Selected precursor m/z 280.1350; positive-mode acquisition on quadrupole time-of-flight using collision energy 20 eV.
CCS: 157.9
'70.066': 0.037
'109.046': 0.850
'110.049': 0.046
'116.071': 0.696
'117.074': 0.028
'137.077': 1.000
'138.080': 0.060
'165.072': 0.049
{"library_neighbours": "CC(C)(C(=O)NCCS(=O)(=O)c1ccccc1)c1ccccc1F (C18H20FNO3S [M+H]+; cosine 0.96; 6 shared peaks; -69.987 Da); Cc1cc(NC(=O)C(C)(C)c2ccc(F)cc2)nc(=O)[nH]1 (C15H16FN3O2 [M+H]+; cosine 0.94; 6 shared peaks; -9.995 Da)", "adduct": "[M+H]+", "formula": "C15H18FNO3", "rdbe": "7", "smiles": "CC(Cc1ccccc1F)C(=O)N(CC(=O)O)C1CC1"}
